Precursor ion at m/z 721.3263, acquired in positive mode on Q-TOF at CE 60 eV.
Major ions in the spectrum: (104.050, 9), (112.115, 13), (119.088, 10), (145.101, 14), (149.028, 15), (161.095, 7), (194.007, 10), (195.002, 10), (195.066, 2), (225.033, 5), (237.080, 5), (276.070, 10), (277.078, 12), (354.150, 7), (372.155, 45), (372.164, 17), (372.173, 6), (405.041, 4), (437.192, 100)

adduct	[2M+Na]+
formula	C22H23NO3
fragments	119.088 C9H11+, 112.115 C7H14N+
name	4-{cyclopropyl[3-(2-methylphenyl)cyclobutyl]carbamoyl}benzoic acid
smiles	Cc1ccccc1C1CC(N(C(=O)c2ccc(C(=O)O)cc2)C2CC2)C1
